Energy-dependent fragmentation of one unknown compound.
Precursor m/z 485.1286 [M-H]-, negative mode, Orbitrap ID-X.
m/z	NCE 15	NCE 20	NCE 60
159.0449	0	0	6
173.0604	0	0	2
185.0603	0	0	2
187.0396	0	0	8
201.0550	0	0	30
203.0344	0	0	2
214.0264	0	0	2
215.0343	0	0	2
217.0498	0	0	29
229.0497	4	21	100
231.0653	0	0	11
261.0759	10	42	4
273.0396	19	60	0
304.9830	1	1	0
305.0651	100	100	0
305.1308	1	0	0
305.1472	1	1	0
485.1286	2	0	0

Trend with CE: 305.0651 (C15H13O7-) dominant early, 229.0497 (C13H9O4-) dominant late.
formula: C21H26O13
class: Benzoxepines
smiles: COC1CC(OC(O)C(O)C(O)C(O)C(O)CO)c2c(cc3cc(C)oc(=O)c3c2O)OC1=O
